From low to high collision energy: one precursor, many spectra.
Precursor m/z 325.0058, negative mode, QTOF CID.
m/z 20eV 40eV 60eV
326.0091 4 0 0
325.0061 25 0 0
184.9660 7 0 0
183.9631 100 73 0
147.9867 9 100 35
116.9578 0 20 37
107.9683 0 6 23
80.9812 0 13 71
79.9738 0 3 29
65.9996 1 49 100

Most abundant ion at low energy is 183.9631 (C7H3ClNOS-); at high energy it is 65.9996 (C3NO-).
adduct: [M-H]-
fragments: 183.9631 C7H3ClNOS-, 147.9867 C7H2NOS-, 116.9578 C4H2ClS-, 80.9812 C4HS-, 79.9738 C4S-, 65.9996 C3NO-
formula: C13H11ClN2O4S
smiles: O=C(O)C1CCN(C(=O)c2cc(-c3ccc(Cl)s3)on2)C1
